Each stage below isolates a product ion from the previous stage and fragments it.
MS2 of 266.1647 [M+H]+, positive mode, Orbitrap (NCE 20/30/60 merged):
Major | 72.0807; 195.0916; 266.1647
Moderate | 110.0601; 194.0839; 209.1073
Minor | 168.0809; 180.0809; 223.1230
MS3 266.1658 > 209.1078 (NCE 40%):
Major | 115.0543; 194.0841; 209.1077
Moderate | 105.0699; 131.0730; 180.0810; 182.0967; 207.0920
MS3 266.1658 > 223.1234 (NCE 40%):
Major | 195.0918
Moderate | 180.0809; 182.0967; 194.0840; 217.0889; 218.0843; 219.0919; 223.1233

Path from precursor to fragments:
C17H20N3+ -(C3H7N)-> C14H13N2+
C17H20N3+ -(C2H5N)-> C15H15N2+
Proposed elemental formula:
C17H19N3
Chemical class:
Organoheterocyclic compounds > Piperazinoazepines
Structure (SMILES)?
CN1CCN2c3ncccc3Cc3ccccc3C2C1
Identify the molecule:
mirtazapine
